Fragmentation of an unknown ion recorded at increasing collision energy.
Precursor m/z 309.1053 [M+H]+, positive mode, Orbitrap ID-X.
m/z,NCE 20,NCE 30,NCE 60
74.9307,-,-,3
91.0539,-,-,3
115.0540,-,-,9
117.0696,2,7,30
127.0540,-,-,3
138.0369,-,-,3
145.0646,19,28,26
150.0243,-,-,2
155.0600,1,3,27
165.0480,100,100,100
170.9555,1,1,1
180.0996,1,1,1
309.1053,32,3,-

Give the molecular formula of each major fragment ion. 165.0480 C8H9N2S+, 145.0646 C10H9O+, 117.0696 C9H9+. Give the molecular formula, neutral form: C18H16N2OS. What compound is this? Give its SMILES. c1c(C)ccc2nc(NC(=O)C3CC3c3ccccc3)sc12.
